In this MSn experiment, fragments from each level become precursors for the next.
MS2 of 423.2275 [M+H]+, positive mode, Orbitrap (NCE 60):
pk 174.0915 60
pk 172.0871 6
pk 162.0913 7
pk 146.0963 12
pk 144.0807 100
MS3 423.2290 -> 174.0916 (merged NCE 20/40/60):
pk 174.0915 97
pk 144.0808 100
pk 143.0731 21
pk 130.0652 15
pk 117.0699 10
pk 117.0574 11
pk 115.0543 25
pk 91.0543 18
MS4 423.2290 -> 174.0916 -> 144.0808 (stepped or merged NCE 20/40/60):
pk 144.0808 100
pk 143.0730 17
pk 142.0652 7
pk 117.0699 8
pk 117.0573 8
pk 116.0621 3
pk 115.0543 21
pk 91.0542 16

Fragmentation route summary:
C25H31N2O4+ -(C14H19NO3)-> C11H12NO+ -(CH2O)-> C10H10N+
Based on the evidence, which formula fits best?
C25H30N2O4
Into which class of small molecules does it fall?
Piperidines / Phenylpiperidines
Identified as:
Iptacopan
Identify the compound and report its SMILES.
c1(CN2CCC(OCC)CC2c2ccc(C(=O)O)cc2)c(OC)cc(C)c2[nH]ccc12
